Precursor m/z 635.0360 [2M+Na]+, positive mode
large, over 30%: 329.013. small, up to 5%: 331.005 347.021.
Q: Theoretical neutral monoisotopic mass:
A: 306.0230
Q: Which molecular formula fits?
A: C14H11ClN2O2S
Q: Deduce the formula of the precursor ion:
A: C28H22Cl2N4NaO4S2+
Q: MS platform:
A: Bruker timsTOF Pro 2
Q: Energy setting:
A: 40 eV
Q: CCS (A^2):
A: 231.5
